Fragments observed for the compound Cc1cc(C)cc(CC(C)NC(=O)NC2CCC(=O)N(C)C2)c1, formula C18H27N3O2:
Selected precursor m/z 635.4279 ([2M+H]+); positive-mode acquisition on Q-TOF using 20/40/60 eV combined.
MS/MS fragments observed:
"98.0602","3"
"112.0762","22"
"119.0862","4"
"129.1028","82"
"147.1168","9"
"318.2179","100"
CCS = 249.3
